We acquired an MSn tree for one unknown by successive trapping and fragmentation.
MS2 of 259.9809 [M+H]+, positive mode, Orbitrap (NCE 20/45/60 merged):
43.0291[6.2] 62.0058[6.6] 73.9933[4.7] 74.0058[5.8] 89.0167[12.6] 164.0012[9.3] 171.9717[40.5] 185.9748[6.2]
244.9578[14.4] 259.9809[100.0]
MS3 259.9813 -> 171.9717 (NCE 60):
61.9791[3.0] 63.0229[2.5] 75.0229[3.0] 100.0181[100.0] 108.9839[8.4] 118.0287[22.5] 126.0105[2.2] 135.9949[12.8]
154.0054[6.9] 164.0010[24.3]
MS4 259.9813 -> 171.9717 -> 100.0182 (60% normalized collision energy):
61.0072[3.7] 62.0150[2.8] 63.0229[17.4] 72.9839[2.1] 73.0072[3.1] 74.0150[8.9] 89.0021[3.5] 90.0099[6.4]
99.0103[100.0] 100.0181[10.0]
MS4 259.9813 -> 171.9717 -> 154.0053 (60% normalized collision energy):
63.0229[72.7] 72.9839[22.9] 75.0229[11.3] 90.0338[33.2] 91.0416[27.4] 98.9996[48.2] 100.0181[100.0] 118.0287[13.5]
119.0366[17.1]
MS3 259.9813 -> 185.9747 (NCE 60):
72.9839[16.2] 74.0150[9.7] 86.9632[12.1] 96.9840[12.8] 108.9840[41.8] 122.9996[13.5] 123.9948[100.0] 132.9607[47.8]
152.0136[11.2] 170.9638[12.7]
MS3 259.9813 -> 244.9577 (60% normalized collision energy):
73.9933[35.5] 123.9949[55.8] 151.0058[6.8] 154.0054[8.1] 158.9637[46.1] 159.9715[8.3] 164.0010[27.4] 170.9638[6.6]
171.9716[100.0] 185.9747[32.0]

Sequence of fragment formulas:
C9H8Cl2N3S+ -(CH3)-> C8H5Cl2N3S+
Determine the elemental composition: C9H7Cl2N3S. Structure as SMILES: CSc1n[nH]c(-c2ccc(Cl)cc2Cl)n1.
